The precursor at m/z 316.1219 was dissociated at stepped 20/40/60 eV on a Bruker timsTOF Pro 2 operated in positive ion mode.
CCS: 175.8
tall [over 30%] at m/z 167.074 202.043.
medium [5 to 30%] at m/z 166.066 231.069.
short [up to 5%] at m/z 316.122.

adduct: [M+H]+
neutral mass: 315.1138
precursor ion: C17H19ClN3O+
fragments: 231.069 C13H12ClN2+; 202.043 C12H9ClN+; 167.074 C12H9N+; 166.066 C12H8N+
formula: C17H18ClN3O
rdbe: 10
groups: amide; secondary amine; benzene ring; pyridine; aryl chloride
smiles: O=C(CNC(c1cccc(Cl)c1)c1ccccn1)NC1CC1
